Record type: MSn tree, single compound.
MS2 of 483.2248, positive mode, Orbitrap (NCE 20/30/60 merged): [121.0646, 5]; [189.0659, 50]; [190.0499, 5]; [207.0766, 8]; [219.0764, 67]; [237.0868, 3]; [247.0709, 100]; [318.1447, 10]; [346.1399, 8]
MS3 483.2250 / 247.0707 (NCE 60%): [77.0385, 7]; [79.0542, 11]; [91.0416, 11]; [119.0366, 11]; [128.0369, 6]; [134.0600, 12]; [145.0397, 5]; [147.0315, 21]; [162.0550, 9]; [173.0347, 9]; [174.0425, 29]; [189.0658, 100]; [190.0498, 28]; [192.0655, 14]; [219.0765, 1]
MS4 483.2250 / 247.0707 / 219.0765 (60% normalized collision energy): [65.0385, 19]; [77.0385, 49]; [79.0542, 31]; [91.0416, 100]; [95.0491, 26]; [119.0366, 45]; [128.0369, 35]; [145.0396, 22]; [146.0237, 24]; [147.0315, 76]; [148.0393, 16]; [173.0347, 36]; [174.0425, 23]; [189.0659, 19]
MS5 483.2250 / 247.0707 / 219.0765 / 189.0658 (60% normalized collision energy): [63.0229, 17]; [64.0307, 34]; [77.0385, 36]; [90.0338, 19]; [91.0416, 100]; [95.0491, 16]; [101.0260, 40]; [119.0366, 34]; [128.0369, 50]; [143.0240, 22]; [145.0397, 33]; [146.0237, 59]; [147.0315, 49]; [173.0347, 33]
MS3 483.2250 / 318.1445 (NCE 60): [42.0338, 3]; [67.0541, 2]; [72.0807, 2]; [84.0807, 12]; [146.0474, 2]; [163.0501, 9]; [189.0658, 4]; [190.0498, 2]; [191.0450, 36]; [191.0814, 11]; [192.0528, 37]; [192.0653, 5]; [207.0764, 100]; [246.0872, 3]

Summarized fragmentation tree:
C25H31N4O6+, minus C13H20N2O2 gives C12H11N2O4+, minus CO gives C11H11N2O3+, minus CH2O gives C10H9N2O2+
C25H31N4O6+, minus C9H11NO2 gives C16H20N3O4+
Question: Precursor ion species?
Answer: [M+H]+
Question: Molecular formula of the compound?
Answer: C25H30N4O6
Question: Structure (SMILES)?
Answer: COc1cc2ncn(CC(=O)NC(C(=O)NCCc3ccc(O)cc3)C(C)C)c(=O)c2cc1OC
